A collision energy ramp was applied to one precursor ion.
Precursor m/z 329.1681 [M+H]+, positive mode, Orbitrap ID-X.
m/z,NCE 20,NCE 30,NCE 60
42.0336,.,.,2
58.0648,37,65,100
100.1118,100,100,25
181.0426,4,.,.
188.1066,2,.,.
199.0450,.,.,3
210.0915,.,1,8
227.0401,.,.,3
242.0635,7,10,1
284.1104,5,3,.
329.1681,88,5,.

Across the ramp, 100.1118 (C6H14N+) is the base peak at the low end and 58.0648 (C3H8N+) at the high end.
1. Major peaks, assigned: 100.1118 C6H14N+; 58.0648 C3H8N+
2. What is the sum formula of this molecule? C19H24N2OS
3. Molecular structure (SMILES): COc1ccc2c(c1)N(CC(C)CN(C)C)c1ccccc1S2
4. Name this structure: Levomepromazine
